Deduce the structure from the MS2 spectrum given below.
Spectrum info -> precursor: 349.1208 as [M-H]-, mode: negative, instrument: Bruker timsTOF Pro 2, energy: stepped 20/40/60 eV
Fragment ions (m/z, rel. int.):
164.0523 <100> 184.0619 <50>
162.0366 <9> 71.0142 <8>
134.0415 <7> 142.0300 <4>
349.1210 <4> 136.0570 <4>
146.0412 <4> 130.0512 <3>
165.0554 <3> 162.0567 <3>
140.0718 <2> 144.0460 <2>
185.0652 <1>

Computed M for [M-H]-: 349.1208 + 1.0073 = 350.1281
Entry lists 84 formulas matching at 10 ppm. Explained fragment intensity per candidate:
C17H19FN2O5 +0.8 ppm, 100%
C10H19FN8O3S -1.2 ppm, 98%
C13H18N8O2S +2.1 ppm, 100%
C11H20FN6O4P +3.7 ppm, 100%
Tie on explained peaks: C17H19FN2O5 vs C13H18N8O2S. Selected C17H19FN2O5 at +0.8 ppm, RDBE 9.
Peak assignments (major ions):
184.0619 C8H10NO4-, loss of C9H8FNO
164.0523 C9H7FNO-, loss of C8H11NO4
162.0366 C9H5FNO-, loss of C8H13NO4
146.0412 C9H5FN-, loss of C8H13NO5
142.0300 C9H4NO-, loss of C8H14FNO4
136.0570 C8H7FN-, loss of C9H11NO5
134.0415 C8H5FN-, loss of C9H13NO5
71.0142 C3H3O2-, loss of C14H15FN2O3
Proposed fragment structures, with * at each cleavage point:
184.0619 *CCC(=O)N1CCOCC1C(=O)O
164.0523 *N1C(=O)CCc2cc(F)ccc21
162.0366 *N1C(=O)CCc2cc(F)ccc21
142.0300 *c1ccc2c(c1)CCC(=O)N2*
What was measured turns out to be O=C(O)C1COCCN1C(=O)CCN1C(=O)CCc2cc(F)ccc21, i.e. C17H19FN2O5.
